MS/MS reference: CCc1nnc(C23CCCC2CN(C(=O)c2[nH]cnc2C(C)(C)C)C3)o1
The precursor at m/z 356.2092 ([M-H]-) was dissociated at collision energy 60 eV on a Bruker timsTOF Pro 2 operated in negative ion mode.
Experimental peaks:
High (> 30 %): 123.0921 [C7H11N2-] / 180.1146 [C9H14N3O-] / 258.1582 / 269.1415 / 285.1678
Low (≤ 5 %): 159.1049
CCS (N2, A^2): 198.9
